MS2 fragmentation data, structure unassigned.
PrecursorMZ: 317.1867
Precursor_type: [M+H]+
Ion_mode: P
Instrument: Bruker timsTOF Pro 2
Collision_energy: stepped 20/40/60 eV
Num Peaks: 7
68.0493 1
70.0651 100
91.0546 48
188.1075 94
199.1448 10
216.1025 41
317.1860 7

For [M+H]+ the neutral molecule weighs 317.1867 - 1.0073 = 316.1794.
Filtering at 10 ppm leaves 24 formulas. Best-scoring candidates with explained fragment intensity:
C18H24N2O3 +2.3 ppm, 100%
C8H22F2N8O3 +3.6 ppm, 83%
C16H21FN6 -5.5 ppm, 83%
C11H21FN8O2 +7.2 ppm, 100%
Rather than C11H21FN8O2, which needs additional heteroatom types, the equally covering C18H24N2O3 is selected (+2.3 ppm, RDBE 8).
Fragment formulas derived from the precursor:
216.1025 C13H14NO2+, loss of C5H11NO
199.1448 C10H19N2O2+, loss of C8H6O
188.1075 C12H14NO+, loss of C6H11NO2
91.0546 C7H7+, loss of C11H18N2O3; benzyl/tropylium
70.0651 C4H8N+, loss of C14H17NO3; pyrrolinium (proline/pyrrolidine immonium)
The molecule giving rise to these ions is O=C(NC1CCOCC1)C1CCCN1C(=O)Cc1ccccc1 (C18H24N2O3).
